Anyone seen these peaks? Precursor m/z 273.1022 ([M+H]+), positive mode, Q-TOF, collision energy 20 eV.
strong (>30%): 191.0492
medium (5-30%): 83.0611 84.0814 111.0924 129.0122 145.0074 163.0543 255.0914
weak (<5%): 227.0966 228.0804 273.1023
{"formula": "C10H16N4O3S", "name": "1-methyl-N-(2-oxoazepan-3-yl)-1H-pyrazole-4-sulfonamide", "smiles": "Cn1cc(S(=O)(=O)NC2CCCCNC2=O)cn1"}
